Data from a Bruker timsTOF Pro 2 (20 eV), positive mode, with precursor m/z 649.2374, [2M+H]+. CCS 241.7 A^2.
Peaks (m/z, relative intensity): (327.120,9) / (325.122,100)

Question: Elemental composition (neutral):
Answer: C15H20N2O4S
